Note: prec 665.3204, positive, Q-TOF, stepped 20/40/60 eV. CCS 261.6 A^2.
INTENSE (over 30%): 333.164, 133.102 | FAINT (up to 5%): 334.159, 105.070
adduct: [2M+H]+
formula: C18H24N2O2S
smiles: Cc1cc(C)c(CNCCc2ccc(S(N)(=O)=O)cc2)c(C)c1
